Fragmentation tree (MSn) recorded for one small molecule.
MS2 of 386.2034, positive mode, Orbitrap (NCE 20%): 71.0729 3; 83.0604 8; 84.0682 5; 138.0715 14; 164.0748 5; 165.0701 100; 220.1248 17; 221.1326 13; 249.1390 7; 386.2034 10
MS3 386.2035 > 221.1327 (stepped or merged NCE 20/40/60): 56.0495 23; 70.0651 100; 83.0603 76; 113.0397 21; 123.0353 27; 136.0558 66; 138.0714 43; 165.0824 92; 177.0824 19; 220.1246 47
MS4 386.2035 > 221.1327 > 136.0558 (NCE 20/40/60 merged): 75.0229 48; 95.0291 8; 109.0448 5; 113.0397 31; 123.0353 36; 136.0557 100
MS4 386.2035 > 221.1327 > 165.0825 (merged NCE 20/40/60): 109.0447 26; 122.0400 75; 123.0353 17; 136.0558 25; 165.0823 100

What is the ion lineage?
C25H25FN3+ -(C8H8FN3)-> C17H17+
1. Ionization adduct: [M+H]+
2. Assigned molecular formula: C25H24FN3
3. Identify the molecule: 4-(9H-fluoren-9-yl)-N-[(1E)-1-(4-fluorophenyl)ethylidene]piperazin-1-amine
4. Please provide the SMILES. CC(=NN1CCN(C2c3ccccc3-c3ccccc32)CC1)c1ccc(F)cc1
